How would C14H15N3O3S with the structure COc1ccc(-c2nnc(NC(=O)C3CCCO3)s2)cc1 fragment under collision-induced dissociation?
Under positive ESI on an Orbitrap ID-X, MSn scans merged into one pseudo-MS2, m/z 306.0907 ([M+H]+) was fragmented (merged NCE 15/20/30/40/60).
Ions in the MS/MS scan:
41.0386:3 43.0291:8 43.0543:4 47.9903:4 71.0490:22 75.0011:19 90.0338:4 91.0416:4 103.0416:3 133.0522:22 134.0600:19 149.0710:5 166.0322:13 193.0307:2 208.0540:60 306.0908:100
